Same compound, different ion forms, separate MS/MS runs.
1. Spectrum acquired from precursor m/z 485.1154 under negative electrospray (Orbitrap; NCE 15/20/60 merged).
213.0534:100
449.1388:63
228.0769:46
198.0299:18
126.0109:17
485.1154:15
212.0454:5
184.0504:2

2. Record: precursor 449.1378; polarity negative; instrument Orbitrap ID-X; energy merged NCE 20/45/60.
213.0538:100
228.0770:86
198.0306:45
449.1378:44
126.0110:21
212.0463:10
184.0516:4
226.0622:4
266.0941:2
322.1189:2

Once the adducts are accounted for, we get 450.1460 from 485.1154 as [M+Cl]-, 450.1451 from 449.1378 as [M-H]-.
Formula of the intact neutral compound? C24H23ClN4O3
Interpreted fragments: from the [M-H]- precursor, 228.0770 C12H10N3O2-, 226.0622 C12H8N3O2-, 212.0463 C11H6N3O2-, 184.0516 C10H6N3O-, 126.0110 C6H5ClN-
Give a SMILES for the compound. COc1cc2ncc(C#N)c(N3CCC(C(=O)Nc4cccc(Cl)c4)CC3)c2cc1OC
Name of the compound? N-(3-CHLOROPHENYL)-1-(3-CYANO-6,7-DIMETHOXYQUINOLIN-4-YL)PIPERIDINE-4-CARBOXAMIDE
